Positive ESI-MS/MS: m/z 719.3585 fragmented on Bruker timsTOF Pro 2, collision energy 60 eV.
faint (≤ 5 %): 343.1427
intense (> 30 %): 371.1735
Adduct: [2M+Na]+
Formula: C22H24N2O2
Fragments: 371.1735 C22H24N2NaO2+
Smiles: c1ccc(C(=O)N2CC3(CCC3)CC2CNC(=O)c2ccccc2)cc1
Name: N-({6-benzoyl-6-azaspiro[3.4]octan-7-yl}methyl)benzamide
